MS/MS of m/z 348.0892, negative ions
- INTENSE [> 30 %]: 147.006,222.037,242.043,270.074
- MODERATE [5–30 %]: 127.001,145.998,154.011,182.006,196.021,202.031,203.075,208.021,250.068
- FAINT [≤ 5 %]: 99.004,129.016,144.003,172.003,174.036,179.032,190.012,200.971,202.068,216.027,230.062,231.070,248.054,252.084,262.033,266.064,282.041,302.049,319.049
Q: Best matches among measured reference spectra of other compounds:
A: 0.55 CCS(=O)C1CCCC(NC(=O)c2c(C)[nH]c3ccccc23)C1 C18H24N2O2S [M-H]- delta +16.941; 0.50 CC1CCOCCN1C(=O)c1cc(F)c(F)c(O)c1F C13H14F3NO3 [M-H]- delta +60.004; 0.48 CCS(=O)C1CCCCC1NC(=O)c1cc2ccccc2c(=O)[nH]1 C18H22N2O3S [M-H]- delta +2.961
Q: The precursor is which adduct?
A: [M-H]-
Q: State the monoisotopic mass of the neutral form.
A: 349.0959
Q: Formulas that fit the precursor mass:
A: C15H18F3NO3S (+1.5 ppm), C9H20FN3O8S (+2.8 ppm), C19H16N3O2P (-4.4 ppm), C13H12FN7O4 (+8.6 ppm); 91 CHNOPSFCl formulas within 10 ppm
Q: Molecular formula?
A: C15H18F3NO3S
Q: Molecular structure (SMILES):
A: CCS(=O)C1CCCCC1NC(=O)c1cc(F)c(F)c(O)c1F
Q: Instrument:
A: Bruker timsTOF Pro 2
Q: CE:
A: 40 eV
Q: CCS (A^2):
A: 178.0
